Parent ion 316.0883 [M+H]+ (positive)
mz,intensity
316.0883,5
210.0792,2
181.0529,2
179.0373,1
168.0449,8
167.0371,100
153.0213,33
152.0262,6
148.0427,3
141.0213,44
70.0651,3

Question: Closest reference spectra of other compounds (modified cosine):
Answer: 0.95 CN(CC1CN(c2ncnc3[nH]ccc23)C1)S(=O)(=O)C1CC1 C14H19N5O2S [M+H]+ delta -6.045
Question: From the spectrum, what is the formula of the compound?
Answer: C13H18ClN3O2S
Question: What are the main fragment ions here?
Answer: 167.0371 C8H8ClN2+, 153.0213 C7H6ClN2+, 152.0262 C8H7ClN+, 148.0427 C5H10NO2S+, 141.0213 C6H6ClN2+, 70.0651 C4H8N+
Question: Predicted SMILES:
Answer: CN(CC1CN(c2ccc(Cl)cn2)C1)S(=O)(=O)C1CC1
Question: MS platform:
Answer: Orbitrap ID-X
Question: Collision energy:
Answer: NCE 45%
